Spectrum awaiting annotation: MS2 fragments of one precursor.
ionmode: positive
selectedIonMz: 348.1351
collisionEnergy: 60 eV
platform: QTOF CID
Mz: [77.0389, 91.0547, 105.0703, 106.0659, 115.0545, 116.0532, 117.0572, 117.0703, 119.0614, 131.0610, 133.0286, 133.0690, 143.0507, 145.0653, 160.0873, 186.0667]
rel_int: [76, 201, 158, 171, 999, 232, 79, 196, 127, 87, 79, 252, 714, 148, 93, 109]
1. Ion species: [M+H]+
2. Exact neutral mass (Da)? 347.1270
3. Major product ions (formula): 186.0667 C10H8N3O+; 160.0873 C9H10N3+; 145.0653 C10H9O+; 143.0507 C10H7O+; 117.0703 C9H9+; 115.0545 C9H7+; 105.0703 C8H9+; 91.0547 C7H7+
4. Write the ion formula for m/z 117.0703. C9H9+
5. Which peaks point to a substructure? 91.0547 = benzyl/tropylium; 77.0389 = phenyl
6. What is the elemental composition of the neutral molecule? C20H17N3O3
7. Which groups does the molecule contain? lactone; amide; benzene ring; pyrazole
8. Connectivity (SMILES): CC1(C(=O)Nc2ccnn2-c2ccccc2)Cc2ccccc2C(=O)O1
9. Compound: 3-methyl-1-oxo-N-(1-phenyl-1H-pyrazol-5-yl)-3,4-dihydro-1H-2-benzopyran-3-carboxamide
